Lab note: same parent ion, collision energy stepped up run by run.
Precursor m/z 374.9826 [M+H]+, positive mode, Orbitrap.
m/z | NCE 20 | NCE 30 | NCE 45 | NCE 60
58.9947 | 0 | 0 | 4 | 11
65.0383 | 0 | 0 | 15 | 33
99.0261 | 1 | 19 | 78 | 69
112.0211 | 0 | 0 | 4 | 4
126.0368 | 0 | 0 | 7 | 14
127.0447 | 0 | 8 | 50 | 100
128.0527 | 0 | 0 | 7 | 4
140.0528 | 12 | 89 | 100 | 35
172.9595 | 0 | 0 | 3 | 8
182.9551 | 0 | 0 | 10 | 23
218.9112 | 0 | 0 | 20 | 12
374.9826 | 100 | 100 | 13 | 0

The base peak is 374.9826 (C13H16BrN2O2S2+) when the collision energy is low and 127.0447 (C6H9NS+) when it is high.
{"fragments": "218.9112 C6H4BrO2S+, 140.0528 C7H10NS+, 127.0447 C6H9NS+, 126.0368 C6H8NS+, 99.0261 C5H7S+", "formula": "C13H15BrN2O2S2", "smiles": "Cc1nc(C)c(CCNS(=O)(=O)c2ccc(Br)cc2)s1"}
